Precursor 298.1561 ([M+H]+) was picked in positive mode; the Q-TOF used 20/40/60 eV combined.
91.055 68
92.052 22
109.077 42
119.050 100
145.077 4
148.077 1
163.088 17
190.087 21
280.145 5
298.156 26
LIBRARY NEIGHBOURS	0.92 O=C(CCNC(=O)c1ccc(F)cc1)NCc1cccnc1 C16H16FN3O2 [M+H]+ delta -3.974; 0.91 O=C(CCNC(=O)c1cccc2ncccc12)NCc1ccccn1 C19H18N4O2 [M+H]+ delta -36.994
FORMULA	C17H19N3O2
PRECURSOR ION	C17H20N3O2+
FRAGMENTS	190.087 C11H12NO2+, 119.050 C8H7O+, 109.077 C6H9N2+, 92.052 C6H6N+, 91.055 C7H7+
GROUPS	amide; benzene ring; pyridine
SMILES	Cc1ccccc1C(=O)NCCC(=O)NCc1ccccn1
